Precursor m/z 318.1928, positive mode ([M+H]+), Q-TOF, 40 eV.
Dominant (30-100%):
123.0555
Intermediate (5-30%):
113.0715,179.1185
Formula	C16H23N5O2
Smiles	c1(CC2CCC(NC(=O)c3cc(C)n(C)n3)C2)nnc(CC)o1
Name	N-[(1S,3R)-3-[(5-ethyl-1,3,4-oxadiazol-2-yl)methyl]cyclopentyl]-1,5-dimethyl-1H-pyrazole-3-carboxamide
